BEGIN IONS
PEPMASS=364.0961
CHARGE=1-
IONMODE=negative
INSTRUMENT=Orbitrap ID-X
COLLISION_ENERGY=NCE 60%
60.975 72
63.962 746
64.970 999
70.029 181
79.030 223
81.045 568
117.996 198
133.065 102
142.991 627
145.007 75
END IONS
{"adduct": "[M-H]-", "formula": "C16H19N3O5S", "smiles": "n1(CC(=O)O)cc(S(=O)(=O)N2CCCC2c2cccc(OC)c2)cn1"}
